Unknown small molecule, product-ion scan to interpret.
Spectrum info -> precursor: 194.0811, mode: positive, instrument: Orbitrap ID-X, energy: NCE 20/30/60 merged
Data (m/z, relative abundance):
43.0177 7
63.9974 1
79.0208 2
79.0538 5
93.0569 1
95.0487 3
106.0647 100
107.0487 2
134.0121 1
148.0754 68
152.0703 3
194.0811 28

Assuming [M+H]+, what neutral mass results? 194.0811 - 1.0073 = 193.0738 Da.
We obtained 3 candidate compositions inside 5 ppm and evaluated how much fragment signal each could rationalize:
C10H11NO3 -0.4 ppm, 98%
C8H13F2NS +0.8 ppm, 3%
C5H12ClN5O +4.1 ppm, 5%
C5H12ClN5O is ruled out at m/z 106.0647, a fragment that C10H11NO3 explains as C7H8N+.
With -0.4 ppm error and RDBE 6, C10H11NO3 fits the fragments better than the alternatives.
Peak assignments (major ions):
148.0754 C9H10NO+, loss of formic acid (or H2O + CO) (CH2O2)
106.0647 C7H8N+, loss of C3H4O3
79.0538 C6H7+, loss of C4H5NO3
43.0177 C2H3O+, loss of C8H9NO2
What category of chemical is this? Benzene and substituted derivatives
These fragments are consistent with actarit, C10H11NO3 (c1cc(CC(=O)O)ccc1NC(C)=O).
